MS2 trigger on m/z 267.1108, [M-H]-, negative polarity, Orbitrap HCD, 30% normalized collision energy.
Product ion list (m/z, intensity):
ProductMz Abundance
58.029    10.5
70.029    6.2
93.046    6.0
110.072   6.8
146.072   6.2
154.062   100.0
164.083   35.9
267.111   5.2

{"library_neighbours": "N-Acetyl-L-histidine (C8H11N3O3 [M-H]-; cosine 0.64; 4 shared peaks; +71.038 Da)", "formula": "C11H16N4O4", "fragments": "164.083 C8H10N3O-; 154.062 C6H8N3O2-; 110.072 C5H8N3-; 70.029 C3H4NO-; 58.029 C2H4NO-", "groups": "carboxylic acid; amide; imidazole", "smiles": "CC(=O)NCCC(=O)NC(Cc1cnc[nH]1)C(=O)O", "name": "Acetylcarnosine"}
